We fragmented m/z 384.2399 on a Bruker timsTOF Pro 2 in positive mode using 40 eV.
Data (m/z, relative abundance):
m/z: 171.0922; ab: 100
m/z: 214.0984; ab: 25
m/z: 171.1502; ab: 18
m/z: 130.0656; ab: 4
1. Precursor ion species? [M+H]+
2. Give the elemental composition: C21H29N5O2
3. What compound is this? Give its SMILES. C1CN(C(=O)NC(c2ccccc2)c2nccn2C)CCN1CC1CCCO1
4. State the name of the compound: N-[(1-methyl-1H-imidazol-2-yl)(phenyl)methyl]-4-[(oxolan-2-yl)methyl]piperazine-1-carboxamide
